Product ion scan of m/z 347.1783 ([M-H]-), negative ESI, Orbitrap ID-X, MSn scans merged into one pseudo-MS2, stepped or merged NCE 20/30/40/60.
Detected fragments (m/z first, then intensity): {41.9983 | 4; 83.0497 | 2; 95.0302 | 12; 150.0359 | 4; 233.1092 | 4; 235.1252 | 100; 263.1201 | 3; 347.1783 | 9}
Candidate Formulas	C19H25FN2O3 (+1.9 ppm), C17H27F3N2S (+2.5 ppm), C11H24N8O5 (-4.0 ppm); 23 CHNOPSFCl formulas within 5 ppm
Formula	C19H25FN2O3
Smiles	O=C(NCc1ccc(F)cc1)C1CCN(C(=O)C2(O)CCCC2)CC1
